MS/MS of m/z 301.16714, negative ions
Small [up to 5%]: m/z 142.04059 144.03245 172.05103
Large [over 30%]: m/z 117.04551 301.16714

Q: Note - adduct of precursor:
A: [M-H]-
Q: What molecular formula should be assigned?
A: C16H22N4O2
Q: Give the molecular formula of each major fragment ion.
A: 144.03245 C8H4N2O-, 117.04551 C7H5N2-
Q: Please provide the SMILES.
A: COCC1(CNC(=O)c2c[nH]c3ncccc23)CCNCC1
Q: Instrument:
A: Orbitrap ID-X
Q: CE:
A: stepped or merged NCE 20/45/60
